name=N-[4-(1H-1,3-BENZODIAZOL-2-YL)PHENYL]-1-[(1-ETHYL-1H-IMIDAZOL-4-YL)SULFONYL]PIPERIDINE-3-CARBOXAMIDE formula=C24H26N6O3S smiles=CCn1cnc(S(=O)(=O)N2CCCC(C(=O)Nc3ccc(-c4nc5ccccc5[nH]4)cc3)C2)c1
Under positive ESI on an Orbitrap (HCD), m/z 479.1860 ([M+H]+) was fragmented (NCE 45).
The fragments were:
Large [30-100%]: 177.0327 / 210.1025 [C13H12N3+]. Medium [5-30%]: 56.0494 [C3H6N+] / 97.0758 [C5H9N2+] / 143.0272 [C5H7N2OS+] / 159.0221 [C5H7N2O2S+] / 206.1287 / 270.0906 [C11H16N3O3S+].
